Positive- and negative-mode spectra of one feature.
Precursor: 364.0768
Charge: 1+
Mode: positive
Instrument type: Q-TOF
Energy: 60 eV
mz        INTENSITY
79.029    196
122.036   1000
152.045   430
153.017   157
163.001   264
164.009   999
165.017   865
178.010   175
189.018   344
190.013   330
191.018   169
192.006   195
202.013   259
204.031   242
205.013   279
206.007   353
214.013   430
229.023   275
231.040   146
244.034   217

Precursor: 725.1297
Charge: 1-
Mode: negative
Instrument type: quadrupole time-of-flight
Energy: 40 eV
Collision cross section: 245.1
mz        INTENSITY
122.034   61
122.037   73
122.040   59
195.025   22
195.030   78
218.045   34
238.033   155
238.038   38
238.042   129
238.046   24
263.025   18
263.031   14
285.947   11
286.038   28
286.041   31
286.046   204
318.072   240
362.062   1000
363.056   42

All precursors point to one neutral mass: 363.0695 from 364.0768 as [M+H]+, 363.0685 from 725.1297 as [2M-H]-.
- Molecular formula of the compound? C16H14FN3O4S
- Major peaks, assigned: from the [2M-H]- precursor, 362.062 C16H13FN3O4S-, 318.072 C15H13FN3O2S-
- Propose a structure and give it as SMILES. COCc1c(C(=O)Nc2ccn(CC(=O)O)n2)sc2cccc(F)c12
